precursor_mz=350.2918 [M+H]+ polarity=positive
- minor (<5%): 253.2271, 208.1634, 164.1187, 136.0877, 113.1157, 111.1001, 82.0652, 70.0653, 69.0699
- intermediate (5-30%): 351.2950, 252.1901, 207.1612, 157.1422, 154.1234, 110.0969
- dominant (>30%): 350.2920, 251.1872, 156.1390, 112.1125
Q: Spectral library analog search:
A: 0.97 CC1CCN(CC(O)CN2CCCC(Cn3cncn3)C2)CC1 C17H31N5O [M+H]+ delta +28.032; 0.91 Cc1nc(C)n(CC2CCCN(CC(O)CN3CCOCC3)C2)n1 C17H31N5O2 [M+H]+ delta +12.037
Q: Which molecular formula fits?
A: C19H35N5O
Q: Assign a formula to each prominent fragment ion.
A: 251.1872 C13H23N4O+, 156.1390 C9H18NO+, 112.1125 C7H14N+
Q: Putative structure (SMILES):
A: C1CN(CC(O)CN2CCCC(Cn3nc(C)nc3C)C2)CCC1C
Q: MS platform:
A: Bruker timsTOF Pro 2
Q: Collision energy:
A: 20/40/60 eV combined
Q: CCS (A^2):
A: 184.9
